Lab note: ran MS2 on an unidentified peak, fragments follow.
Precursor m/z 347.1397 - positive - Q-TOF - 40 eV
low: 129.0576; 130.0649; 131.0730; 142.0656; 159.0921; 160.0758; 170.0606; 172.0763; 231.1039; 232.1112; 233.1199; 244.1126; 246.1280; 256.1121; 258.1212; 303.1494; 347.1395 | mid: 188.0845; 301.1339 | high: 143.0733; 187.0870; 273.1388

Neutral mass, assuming [M+H]+: 347.1397 - 1.0073 = 346.1324 Da.
The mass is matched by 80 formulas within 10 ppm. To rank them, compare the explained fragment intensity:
C12H20FN6O3P +1.6 ppm, 99%
C21H18N2O3 +2.0 ppm, 99%
C11H16F2N8O3 +3.1 ppm, 98%
Tied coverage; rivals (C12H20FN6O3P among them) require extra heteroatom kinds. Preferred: C21H18N2O3, +2.0 ppm, RDBE 14.
Working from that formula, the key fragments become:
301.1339 C20H17N2O+, loss of formic acid (or H2O + CO) (CH2O2)
273.1388 C19H17N2+, loss of C2H2O3
187.0870 C11H11N2O+, loss of C10H8O2
172.0763 C11H10NO+, loss of C10H9NO2
143.0733 C10H9N+, loss of C11H10NO3
With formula C21H18N2O3, the structure that explains the spectrum is Cc1cc(C(=O)NC2(C(=O)O)Cc3ccccc3C2)c2ccccc2n1.
